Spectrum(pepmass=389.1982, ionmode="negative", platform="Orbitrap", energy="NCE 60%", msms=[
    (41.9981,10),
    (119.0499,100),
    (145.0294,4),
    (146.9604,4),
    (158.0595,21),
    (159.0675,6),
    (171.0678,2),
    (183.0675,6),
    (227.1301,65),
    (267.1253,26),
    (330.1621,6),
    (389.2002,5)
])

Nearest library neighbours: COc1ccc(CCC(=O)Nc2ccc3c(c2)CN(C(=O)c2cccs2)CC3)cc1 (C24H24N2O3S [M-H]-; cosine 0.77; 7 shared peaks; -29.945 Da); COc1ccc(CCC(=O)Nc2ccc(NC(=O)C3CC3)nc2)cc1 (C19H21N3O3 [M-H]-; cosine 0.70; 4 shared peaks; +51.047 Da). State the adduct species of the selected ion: [M-H]-. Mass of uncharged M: 390.2056. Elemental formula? C23H26N4O2. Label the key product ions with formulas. 267.1253 C15H15N4O-, 227.1301 C13H15N4-, 119.0499 C8H7O-. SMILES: COc1ccc(CCC(=O)Nc2ccc3ncnc(N4CCCCC4)c3c2)cc1. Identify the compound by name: 3-(4-METHOXYPHENYL)-N-[4-(PIPERIDIN-1-YL)QUINAZOLIN-6-YL]PROPANAMIDE.
